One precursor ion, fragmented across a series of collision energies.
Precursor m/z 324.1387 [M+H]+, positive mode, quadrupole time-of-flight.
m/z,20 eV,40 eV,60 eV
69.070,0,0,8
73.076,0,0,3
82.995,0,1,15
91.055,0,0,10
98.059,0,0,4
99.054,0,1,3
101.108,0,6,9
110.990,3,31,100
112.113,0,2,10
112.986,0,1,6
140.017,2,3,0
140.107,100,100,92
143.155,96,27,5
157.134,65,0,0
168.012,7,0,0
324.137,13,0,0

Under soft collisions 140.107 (C8H14NO+) leads; under hard collisions 110.990 (C5H3OS+) leads.
Best-fit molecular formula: C15H21N3O3S. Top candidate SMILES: O=C(CNC(=O)c1ccsc1)NCCN1CCCCCC1=O.
